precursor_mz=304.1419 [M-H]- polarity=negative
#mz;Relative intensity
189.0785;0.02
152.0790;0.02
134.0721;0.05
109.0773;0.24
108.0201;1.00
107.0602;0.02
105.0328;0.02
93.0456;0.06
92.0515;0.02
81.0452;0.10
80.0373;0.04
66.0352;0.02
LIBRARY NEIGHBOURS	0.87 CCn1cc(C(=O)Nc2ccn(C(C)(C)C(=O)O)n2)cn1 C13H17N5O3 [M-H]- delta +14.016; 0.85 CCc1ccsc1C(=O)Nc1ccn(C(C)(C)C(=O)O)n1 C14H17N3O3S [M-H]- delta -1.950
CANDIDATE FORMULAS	C14H19N5O3 (+1.3 ppm), C13H24ClN3O3 (-4.7 ppm), C14H22ClF2N3 (+7.0 ppm); 18 CHNOPSFCl formulas within 10 ppm
FORMULA	C14H19N5O3
PRECURSOR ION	C14H18N5O3-
FRAGMENTS	109.0773 C6H9N2-, 108.0201 C4H2N3O-, 81.0452 C4H5N2-
RDBE	8
GROUPS	carboxylic acid; amide; pyrazole
SMILES	CCCc1cc(C(=O)Nc2ccn(C(C)(C)C(=O)O)n2)[nH]n1
INSTRUMENT	Bruker timsTOF Pro 2
COLLISION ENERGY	60 eV
CCS	178.1
